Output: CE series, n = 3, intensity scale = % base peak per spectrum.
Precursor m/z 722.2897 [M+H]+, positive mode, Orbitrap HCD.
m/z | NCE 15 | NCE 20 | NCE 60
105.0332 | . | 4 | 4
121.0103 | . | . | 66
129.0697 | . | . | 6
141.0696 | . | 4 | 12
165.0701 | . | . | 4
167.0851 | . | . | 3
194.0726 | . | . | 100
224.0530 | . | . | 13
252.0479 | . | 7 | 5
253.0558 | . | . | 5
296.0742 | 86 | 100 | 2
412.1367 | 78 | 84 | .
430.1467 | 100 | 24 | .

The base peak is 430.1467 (C26H24NO3S+) when the collision energy is low and 194.0726 (C14H10O+) when it is high.
{"fragments": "430.1467 C26H24NO3S+; 412.1367 C26H22NO2S+; 296.0742 C17H14NO2S+; 224.0530 C14H10NS+; 194.0726 C14H10O+; 141.0696 C11H9+", "formula": "C41H43N3O7S", "name": "Tubacin", "smiles": "C(Sc1nc(-c2ccccc2)c(-c2ccccc2)o1)C1CC(c2ccc(CO)cc2)OC(c2ccc(NC(=O)CCCCCCC(=O)NO)cc2)O1"}
